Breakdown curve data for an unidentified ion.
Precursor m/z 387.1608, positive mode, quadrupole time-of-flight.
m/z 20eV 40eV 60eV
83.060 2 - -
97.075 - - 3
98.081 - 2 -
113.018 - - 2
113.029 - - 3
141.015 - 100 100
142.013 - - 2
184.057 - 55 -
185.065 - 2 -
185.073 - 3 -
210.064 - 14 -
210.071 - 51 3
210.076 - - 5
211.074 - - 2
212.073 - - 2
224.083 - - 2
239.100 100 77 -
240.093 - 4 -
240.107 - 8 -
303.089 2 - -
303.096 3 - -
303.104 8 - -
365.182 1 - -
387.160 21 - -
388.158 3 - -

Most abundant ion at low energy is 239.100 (C12H13F2N2O+); at high energy it is 141.015 (C7H3F2O+).
adduct: [M+Na]+
fragments: 239.100 C12H13F2N2O+, 184.057 C9H8F2NO+, 141.015 C7H3F2O+
formula: C18H22F2N4O2
smiles: CC(C)Cc1nc(CN2CCN(C(=O)c3cc(F)ccc3F)CC2)no1
name: 1-(2,5-difluorobenzoyl)-4-{[5-(2-methylpropyl)-1,2,4-oxadiazol-3-yl]methyl}piperazine
